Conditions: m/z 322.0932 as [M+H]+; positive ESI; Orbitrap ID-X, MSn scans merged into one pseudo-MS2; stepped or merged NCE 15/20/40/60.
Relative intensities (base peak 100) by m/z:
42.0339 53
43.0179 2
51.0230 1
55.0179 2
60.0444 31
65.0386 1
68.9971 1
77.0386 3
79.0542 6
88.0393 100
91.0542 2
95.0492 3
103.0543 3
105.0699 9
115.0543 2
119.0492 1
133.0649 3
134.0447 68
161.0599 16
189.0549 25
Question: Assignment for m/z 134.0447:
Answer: C4H8NO4+
Question: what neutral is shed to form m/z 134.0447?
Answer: C11H8O3
Question: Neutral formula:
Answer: C15H15NO7
Question: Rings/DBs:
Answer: 9
Question: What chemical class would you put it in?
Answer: Coumarins and derivatives / Hydroxycoumarins
Question: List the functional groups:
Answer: carboxylic acid, phenol, tertiary amine, benzene ring
Question: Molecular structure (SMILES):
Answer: Cc1cc(=O)oc2c(CN(CC(=O)O)CC(=O)O)c(O)ccc12
Question: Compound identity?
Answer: Calcein Blue
